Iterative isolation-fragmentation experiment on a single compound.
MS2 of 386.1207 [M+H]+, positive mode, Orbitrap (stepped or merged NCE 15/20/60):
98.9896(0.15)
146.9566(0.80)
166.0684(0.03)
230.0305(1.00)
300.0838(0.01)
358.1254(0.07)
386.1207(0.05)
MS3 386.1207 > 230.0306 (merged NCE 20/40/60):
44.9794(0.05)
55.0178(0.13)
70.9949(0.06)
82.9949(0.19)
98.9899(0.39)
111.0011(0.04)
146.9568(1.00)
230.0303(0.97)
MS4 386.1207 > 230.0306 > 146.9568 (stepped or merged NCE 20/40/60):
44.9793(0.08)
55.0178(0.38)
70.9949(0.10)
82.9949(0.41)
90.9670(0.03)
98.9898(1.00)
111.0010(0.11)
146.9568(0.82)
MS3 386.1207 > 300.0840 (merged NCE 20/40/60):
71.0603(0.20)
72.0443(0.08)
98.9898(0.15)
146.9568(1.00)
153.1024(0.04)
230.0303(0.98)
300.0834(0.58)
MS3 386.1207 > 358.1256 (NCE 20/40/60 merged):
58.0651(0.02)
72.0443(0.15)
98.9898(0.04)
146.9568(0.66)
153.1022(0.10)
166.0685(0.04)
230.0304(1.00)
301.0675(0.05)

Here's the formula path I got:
C16H24N3O4S2+ -(C7H12N2O2)-> C9H12NO2S2+ -(C5H9N)-> C4H3O2S2+
C16H24N3O4S2+ -(C4H6O2)-> C12H18N3O2S2+
C16H24N3O4S2+ -(CO)-> C15H24N3O3S2+
So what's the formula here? C16H23N3O4S2
SMILES: C1CCC(C(=O)N2CCNC(=O)C2(C)C)N(S(=O)(=O)c2cccs2)C1
